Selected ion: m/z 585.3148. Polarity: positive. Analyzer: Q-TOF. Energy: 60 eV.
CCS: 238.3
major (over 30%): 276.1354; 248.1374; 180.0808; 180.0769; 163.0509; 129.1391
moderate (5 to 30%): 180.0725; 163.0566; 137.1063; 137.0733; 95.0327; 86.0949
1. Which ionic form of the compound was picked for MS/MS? [2M+H]+
2. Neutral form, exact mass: 292.1535
3. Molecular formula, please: C14H20N4O3
4. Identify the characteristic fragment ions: 86.0949 = leucine/isoleucine immonium
5. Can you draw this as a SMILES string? C(C(C)C)C1C(=O)NCCN1C(=O)c1cc(C(N)=O)c[nH]1
6. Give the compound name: 5-[2-(2-methylpropyl)-3-oxopiperazine-1-carbonyl]-1H-pyrrole-3-carboxamide
